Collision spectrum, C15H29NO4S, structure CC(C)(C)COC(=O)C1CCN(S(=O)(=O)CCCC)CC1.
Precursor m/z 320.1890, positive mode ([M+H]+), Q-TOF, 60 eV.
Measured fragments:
strong (>30%): 84.0809 82.0653
medium (5-30%): 94.0650 112.0760 83.0727
weak (<5%): 128.0710 68.0498 77.0386 130.0876 80.0499 130.0322 112.0223 71.0867
